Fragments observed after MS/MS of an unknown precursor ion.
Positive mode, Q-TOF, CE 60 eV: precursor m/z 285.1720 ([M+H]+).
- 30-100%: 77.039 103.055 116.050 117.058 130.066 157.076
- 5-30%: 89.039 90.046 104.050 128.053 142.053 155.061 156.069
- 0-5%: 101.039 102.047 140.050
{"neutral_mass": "284.1637", "precursor_ion": "C16H21N4O+", "diagnostic_ions": "77.039 = phenyl", "formula": "C16H20N4O", "rdbe": "9", "smiles": "O=C1CN(Cc2ccn(-c3ccccc3)n2)CCCN1C"}
